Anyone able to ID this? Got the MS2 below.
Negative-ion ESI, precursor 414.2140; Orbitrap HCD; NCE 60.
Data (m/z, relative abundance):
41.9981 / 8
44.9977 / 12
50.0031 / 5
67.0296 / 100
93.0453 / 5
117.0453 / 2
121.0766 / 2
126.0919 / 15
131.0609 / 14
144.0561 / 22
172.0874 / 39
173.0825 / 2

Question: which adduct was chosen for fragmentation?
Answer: [M+HCOO]-
Question: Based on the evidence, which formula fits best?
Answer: C20H27N5O2
Question: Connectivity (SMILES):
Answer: CC(CC(=O)NCc1cccnc1-n1ccnc1)NC(=O)C1CCCCC1
